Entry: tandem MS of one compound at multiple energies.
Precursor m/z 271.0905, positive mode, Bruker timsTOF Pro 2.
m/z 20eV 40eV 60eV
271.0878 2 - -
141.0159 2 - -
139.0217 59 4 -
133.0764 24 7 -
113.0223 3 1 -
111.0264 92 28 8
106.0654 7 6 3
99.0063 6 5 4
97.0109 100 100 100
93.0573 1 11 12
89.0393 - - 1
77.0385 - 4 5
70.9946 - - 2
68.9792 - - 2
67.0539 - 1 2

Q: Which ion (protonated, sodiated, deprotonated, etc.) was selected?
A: [M+H]+
Q: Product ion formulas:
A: 139.0217 C7H7OS+; 133.0764 C8H9N2+; 111.0264 C6H7S+; 97.0109 C5H5S+; 93.0573 C6H7N+
Q: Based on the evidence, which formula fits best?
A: C15H14N2OS
Q: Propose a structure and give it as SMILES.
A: N#CCc1ccc(NC(=O)CCc2ccsc2)cc1
